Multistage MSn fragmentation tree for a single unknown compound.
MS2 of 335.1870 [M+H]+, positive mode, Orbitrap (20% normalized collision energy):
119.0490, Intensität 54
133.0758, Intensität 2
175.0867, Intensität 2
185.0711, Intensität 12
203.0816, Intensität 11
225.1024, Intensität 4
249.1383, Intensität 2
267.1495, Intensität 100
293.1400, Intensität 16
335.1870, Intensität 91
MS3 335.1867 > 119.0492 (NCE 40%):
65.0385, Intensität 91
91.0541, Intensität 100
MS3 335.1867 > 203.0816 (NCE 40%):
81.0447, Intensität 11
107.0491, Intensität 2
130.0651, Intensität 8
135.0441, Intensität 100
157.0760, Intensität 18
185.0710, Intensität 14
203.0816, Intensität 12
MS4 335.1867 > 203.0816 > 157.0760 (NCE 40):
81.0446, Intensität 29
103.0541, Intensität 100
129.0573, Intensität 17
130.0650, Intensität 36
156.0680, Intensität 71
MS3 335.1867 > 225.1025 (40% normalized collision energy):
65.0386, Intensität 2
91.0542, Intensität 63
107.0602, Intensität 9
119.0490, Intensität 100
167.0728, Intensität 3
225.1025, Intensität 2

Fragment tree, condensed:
C20H23N4O+ -(C12H16N4)-> C8H7O+
C20H23N4O+ -(C6H10N2)-> C14H13N2O+
1. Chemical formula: C20H22N4O
2. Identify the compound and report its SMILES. CC(C)N(Cc1ccccn1)C(=O)c1cccc(Cn2ccnc2)c1
